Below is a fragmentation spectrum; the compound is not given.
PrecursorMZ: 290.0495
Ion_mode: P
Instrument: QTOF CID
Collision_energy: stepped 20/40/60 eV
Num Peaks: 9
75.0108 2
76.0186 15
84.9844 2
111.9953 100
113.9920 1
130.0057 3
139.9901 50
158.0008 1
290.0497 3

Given [M+H]+, one obtains M = 290.0495 - 1.0073 = 289.0422 Da.
Exam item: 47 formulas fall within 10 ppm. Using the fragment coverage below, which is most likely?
C7H8F5N5S +0.6 ppm, 100%
C14H9ClFN3O +1.4 ppm, 99%
C10H10F2N3O3P -1.9 ppm, 100%
C14H9ClFN3O and C7H8F5N5S tie on the fragments. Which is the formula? C14H9ClFN3O (+1.4 ppm, RDBE 11).
Annotated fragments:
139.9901 C6H3ClNO+, loss of C8H7FN2
111.9953 C5H3ClN+, loss of C9H7FN2O
76.0186 C5H2N+, loss of C9H8ClFN2O
Bond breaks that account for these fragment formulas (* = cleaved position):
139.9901 *C(=O)c1ccc(Cl)cn1
111.9953 *c1ccc(Cl)cn1
76.0186 *c1ccc(*)nc1
Candidate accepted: CN(C(=O)c1ccc(Cl)cn1)c1ccc(F)cc1C#N, C14H9ClFN3O.
